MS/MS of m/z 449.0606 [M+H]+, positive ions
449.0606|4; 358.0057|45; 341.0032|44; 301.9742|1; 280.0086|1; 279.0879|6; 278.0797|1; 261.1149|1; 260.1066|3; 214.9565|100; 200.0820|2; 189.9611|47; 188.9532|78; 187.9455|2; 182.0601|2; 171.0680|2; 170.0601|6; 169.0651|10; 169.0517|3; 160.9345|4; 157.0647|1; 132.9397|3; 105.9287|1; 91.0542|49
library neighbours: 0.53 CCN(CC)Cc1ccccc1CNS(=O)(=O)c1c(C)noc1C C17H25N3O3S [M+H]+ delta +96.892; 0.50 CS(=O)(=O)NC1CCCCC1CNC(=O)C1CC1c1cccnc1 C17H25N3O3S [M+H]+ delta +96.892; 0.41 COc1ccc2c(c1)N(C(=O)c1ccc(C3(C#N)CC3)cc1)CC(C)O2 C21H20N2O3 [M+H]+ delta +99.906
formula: C22H17BrN4O2
diagnostic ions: 91.0542 = benzyl/tropylium
groups: benzene ring, aryl bromide
smiles: n1cc(NN=Cc2c(OCc3ccccc3)ccc3ccccc23)c(Br)c(=O)[nH]1
instrument: Orbitrap ID-X
collision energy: NCE 30%
